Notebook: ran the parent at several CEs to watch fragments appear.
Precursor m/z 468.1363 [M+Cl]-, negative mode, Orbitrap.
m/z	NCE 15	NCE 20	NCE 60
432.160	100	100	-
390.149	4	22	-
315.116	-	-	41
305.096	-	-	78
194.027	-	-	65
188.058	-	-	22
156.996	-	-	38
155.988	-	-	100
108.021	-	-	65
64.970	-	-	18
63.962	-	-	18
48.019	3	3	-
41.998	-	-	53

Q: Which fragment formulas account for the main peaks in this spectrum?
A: 432.160 C21H26N3O5S-; 390.149 C19H24N3O4S-; 64.970 HO2S-; 63.962 O2S-; 41.998 CNO-
Q: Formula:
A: C21H27N3O5S
Q: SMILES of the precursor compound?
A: COc1ccc(-c2c(C)noc2NC(C)=O)cc1S(=O)(=O)NCCC1=CCCCC1
Q: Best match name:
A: N-[4-(3-{[2-(CYCLOHEX-1-EN-1-YL)ETHYL]SULFAMOYL}-4-METHOXYPHENYL)-3-METHYL-1,2-OXAZOL-5-YL]ACETAMIDE
